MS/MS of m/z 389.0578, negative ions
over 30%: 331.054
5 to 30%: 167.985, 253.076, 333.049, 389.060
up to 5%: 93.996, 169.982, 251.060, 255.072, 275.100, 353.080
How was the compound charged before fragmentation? [M-H]-. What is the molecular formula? C15H19ClN2O6S. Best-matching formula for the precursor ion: C15H18ClN2O6S-. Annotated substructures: carboxylic acid; amide; sulfonamide; benzene ring; piperidine; aryl chloride. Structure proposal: N(C(=O)C1CCN(S(C)(=O)=O)CC1)c1ccc(OCC(=O)O)c(Cl)c1. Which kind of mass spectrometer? Bruker timsTOF Pro 2. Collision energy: stepped 20/40/60 eV. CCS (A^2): 155.5.
